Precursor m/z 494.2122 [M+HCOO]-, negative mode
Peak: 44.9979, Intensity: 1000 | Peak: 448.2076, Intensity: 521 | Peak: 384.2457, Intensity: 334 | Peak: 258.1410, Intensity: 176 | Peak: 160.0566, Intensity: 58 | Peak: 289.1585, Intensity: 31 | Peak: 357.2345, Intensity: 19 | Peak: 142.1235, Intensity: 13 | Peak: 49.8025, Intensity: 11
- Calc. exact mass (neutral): 449.2148
- Formula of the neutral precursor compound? C23H32FN3O3S
- In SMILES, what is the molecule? CCCC(CCC)C(=O)N1CCCN(C2=NS(=O)(=O)C(c3ccc(F)cc3)=C2C)CC1
- Identify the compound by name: 1-{4-[5-(4-FLUOROPHENYL)-4-METHYL-1,1-DIOXIDO-3-ISOTHIAZOLYL]-1,4-DIAZEPAN-1-YL}-2-PROPYL-1-PENTANONE
- MS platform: Orbitrap ID-X
- Which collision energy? NCE 20%
